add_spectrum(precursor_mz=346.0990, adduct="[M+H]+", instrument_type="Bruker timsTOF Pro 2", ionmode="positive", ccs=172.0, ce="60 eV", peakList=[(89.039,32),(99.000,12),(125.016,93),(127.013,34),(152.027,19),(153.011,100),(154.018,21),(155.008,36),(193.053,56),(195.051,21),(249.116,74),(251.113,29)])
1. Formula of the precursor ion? C14H21ClN3O3S+
2. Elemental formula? C14H20ClN3O3S
3. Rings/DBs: 6
4. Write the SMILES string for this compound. Cc1ccc(C(=O)N2CCCCC2CNS(N)(=O)=O)c(Cl)c1
